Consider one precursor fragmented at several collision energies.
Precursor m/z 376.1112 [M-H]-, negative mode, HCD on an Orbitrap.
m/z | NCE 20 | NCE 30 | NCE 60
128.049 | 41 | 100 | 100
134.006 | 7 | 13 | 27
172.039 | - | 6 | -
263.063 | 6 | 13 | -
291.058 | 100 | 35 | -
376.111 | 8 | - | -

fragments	291.058 C17H11N2OS-
formula	C21H19N3O2S
smiles	CC(C)NC(=O)Cn1cc(C(=O)c2cc3cccnc3s2)c2ccccc21
